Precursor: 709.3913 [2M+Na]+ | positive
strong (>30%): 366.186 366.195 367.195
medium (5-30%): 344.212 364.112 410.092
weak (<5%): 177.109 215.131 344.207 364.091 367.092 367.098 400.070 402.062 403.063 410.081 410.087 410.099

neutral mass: 343.2008
formula: C18H25N5O2
instrument: Bruker timsTOF Pro 2
collision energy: 40 eV
